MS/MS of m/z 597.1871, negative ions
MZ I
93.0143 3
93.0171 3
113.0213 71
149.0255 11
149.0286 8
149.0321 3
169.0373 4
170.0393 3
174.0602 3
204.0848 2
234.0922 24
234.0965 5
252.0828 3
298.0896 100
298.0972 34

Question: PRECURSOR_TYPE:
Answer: [2M-H]-
Question: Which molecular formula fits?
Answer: C14H15F2NO4
Question: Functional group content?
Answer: carboxylic acid; amide; benzene ring; aryl fluoride
Question: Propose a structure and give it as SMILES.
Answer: O=C(O)CN(C(=O)c1cc(F)ccc1F)C1CCOCC1
Question: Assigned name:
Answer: 2-[1-(2,5-difluorophenyl)-N-(oxan-4-yl)formamido]acetic acid
Question: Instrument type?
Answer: Bruker timsTOF Pro 2
Question: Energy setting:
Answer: stepped 20/40/60 eV
Question: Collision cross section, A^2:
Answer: 231.7
